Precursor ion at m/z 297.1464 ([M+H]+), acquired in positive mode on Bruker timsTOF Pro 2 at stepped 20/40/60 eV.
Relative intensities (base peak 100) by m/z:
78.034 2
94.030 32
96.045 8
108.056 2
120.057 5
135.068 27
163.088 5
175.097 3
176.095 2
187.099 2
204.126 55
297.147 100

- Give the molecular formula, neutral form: C15H16N6O
- SMILES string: O=C(c1cc[nH]c1)N1CCC(Nc2ccc3nccn3n2)C1
- Compound: N-{imidazo[1,2-b]pyridazin-6-yl}-1-(1H-pyrrole-3-carbonyl)pyrrolidin-3-amine
